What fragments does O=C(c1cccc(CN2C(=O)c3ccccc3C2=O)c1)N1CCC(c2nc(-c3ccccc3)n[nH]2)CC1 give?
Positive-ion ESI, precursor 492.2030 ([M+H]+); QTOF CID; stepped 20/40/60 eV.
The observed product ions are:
492.2048	53	C29H26N5O3+
264.0663	100	C16H10NO3+
236.0710	34	C15H10NO2+
227.1297	2	C13H15N4+
133.0288	3	C8H5O2+
130.0289	21	C8H4NO+
